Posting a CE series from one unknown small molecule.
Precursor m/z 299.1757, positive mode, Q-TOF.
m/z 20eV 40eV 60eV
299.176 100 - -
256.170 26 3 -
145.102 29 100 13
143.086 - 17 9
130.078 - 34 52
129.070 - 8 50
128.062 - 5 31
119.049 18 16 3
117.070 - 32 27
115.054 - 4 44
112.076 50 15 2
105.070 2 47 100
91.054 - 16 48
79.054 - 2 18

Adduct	[M+H]+
Fragments	143.086 C11H11+; 129.070 C10H9+; 128.062 C10H8+; 112.076 C6H10NO+; 91.054 C7H7+
Formula	C18H22N2O2
Smiles	c12ccccc1cc(CC(C)NC(=O)CCNC(C)=O)cc2
